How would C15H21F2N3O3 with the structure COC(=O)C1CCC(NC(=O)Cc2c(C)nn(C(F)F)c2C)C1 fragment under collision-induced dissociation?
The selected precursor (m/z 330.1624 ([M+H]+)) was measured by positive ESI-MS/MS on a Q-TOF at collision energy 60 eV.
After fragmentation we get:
- Short, 0-5%: 98.041 112.056 [C6H7FN+] 137.071 [C7H9N2O+] 187.069 [C8H9F2N2O+]
- Medium, 5-30%: 112.076 [C6H10NO+]
- Tall, 30-100%: 109.077 159.074 [C7H9F2N2+]
CCS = 175.6
